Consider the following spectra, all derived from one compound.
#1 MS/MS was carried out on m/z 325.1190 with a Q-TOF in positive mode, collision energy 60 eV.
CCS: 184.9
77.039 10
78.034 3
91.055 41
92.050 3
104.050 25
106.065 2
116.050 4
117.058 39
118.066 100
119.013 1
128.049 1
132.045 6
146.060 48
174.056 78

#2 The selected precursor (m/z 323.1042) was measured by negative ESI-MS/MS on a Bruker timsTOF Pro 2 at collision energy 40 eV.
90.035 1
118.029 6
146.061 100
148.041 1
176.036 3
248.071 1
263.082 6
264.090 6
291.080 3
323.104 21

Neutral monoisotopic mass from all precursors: 324.1117 from 325.1190 as [M+H]+; 324.1115 from 323.1042 as [M-H]-.
Formula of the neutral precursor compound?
C18H16N2O4
Note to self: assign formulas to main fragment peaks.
from the [M-H]- precursor, 264.090 C16H12N2O2-; 263.082 C16H11N2O2-; 176.036 C9H6NO3-; 146.061 C9H8NO-; 118.029 C7H4NO-
Proposed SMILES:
COC(=O)c1cccc(NC(=O)c2ccc3c(c2)CCC(=O)N3)c1
